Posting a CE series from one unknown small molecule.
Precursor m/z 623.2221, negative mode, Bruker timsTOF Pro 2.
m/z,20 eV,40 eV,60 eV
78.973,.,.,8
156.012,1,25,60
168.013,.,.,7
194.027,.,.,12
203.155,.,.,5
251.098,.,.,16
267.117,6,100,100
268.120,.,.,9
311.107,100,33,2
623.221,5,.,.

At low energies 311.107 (C14H19N2O4S-) dominates the spectrum; 267.117 (C13H19N2O2S-) does so at high energies.
1. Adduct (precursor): [2M-H]-
2. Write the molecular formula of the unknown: C14H20N2O4S
3. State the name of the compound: 2-(azocan-1-yl)-5-sulfamoylbenzoic acid
4. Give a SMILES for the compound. NS(=O)(=O)c1ccc(N2CCCCCCC2)c(C(=O)O)c1
